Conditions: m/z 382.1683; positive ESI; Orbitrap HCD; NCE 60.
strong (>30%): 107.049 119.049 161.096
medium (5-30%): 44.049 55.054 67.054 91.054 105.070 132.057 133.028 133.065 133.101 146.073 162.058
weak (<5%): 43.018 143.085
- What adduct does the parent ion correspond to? [M+H]+
- Exact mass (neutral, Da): 381.1610
- Identify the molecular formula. C19H27NO5S
- Precursor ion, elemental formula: C19H28NO5S+
- Key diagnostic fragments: 91.054 = benzyl/tropylium
- Candidate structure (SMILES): C1CS(=O)(=O)CC1N(CCOC)C(=O)C1CC(C)(C)Oc2ccccc21
